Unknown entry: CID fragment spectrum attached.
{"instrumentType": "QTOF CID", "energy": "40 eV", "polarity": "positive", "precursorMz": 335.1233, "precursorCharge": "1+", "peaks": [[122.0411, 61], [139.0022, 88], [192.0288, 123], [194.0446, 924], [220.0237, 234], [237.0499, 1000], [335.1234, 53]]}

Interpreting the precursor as [M+H]+ gives M = 335.1233 - 1.0073, i.e. 334.1160 Da.
The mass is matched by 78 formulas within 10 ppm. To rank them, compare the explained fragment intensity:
C14H20F2N2O3S -0.7 ppm, 100%
C17H19FN2O2S +2.7 ppm, 100%
C16H18N2O6 -1.4 ppm, 97%
C10H19FN8S2 +0.6 ppm, 95%
Fragment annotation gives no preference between C17H19FN2O2S and C14H20F2N2O3S; C17H19FN2O2S is the formula (+2.7 ppm, RDBE 9).
Fragment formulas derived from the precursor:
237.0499 C11H10FN2OS+, loss of C6H10O
220.0237 C11H7FNOS+, loss of C6H13NO
194.0446 C10H9FNS+, loss of C7H11NO2
192.0288 C10H7FNS+, loss of C7H13NO2
Confirmed: O=C(NC1(CO)CCCC1)c1sc(-c2ccc(F)cc2)nc1C (C17H19FN2O2S).
